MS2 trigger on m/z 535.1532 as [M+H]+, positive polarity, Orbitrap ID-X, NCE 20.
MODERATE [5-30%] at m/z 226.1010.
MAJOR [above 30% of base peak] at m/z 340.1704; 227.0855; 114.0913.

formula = C20H30N4O9S2
smiles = O=C(CCCCC1SCC2NC(=O)NC21)NCCCCCC(=O)ON1C(=O)CC(S(=O)(=O)O)C1=O
name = Sulfo-nhs-LC-biotin
